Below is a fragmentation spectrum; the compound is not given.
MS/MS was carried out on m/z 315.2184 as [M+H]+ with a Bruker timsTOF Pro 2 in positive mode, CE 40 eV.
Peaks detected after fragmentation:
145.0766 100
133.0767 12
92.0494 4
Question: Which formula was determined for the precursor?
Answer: C18H27N4O+
Question: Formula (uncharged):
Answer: C18H26N4O
Question: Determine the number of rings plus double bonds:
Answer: 8
Question: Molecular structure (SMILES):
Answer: CCC1CN(C(C)=O)CCC1NCc1cnc2cc(C)ccn12
Question: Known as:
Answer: 1-{3-ethyl-4-[({7-methylimidazo[1,2-a]pyridin-3-yl}methyl)amino]piperidin-1-yl}ethan-1-one
